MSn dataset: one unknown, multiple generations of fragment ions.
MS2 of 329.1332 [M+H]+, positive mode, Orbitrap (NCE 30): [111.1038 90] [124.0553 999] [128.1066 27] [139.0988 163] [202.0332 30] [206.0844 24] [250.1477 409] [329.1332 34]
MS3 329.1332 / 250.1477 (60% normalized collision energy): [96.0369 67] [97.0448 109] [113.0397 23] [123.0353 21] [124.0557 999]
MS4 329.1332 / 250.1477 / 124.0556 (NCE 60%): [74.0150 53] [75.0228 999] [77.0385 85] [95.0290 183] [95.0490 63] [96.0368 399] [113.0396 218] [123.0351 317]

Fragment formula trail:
C15H22FN2O3S+, minus CH3O2S gives C14H19FN2O+, minus C7H12NO gives C7H7FN+
FORMULA: C15H21FN2O3S
NAME: N-(3-fluorophenyl)-N-[2-(4-methylpiperidin-1-yl)-2-oxoethyl]methanesulfonamide
SMILES: CC1CCN(C(=O)CN(c2cccc(F)c2)S(C)(=O)=O)CC1
